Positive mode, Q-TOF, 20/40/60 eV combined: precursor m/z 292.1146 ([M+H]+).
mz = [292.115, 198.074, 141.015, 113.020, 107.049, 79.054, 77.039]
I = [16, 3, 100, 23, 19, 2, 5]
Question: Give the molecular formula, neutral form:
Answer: C16H15F2NO2
Question: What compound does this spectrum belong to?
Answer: 2,4-difluoro-N-[3-(4-hydroxyphenyl)propyl]benzamide
Question: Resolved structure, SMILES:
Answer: Fc1cc(F)ccc1C(=O)NCCCc1ccc(O)cc1
